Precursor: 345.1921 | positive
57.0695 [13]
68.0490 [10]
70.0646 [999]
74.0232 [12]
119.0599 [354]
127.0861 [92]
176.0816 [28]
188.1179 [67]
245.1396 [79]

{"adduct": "[M+H]+", "formula": "C18H24N4O3", "precursor_ion": "C18H25N4O3+", "fragments": "245.1396 C13H17N4O+; 188.1179 C11H14N3+; 127.0861 C6H11N2O+; 119.0599 C7H7N2+; 70.0646 C4H8N+", "groups": "amide, carbamate, benzene ring, pyrrolidine, imidazole", "smiles": "CC(C)(C)OC(=O)NCC(=O)N1CCC(n2cnc3ccccc32)C1", "instrument": "Orbitrap ID-X", "collision_energy": "NCE 60%"}
